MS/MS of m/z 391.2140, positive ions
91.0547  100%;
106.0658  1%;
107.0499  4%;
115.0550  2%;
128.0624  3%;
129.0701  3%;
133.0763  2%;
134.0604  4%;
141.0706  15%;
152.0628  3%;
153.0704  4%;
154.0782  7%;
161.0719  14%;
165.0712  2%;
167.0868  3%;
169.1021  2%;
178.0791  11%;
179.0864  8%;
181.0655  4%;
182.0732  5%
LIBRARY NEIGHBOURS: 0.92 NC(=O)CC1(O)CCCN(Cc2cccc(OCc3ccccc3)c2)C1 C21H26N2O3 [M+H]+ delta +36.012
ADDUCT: [M+H]+
FORMULA: C23H26N4O2
PRECURSOR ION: C23H27N4O2+
DIAGNOSTIC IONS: 91.0547 = benzyl/tropylium
SMILES: c1ccccc1COc1cccc(CNCC2CCn3ncc(C(N)=O)c3C2)c1
INSTRUMENT: Bruker timsTOF Pro 2
COLLISION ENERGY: 60 eV
CCS: 191.8
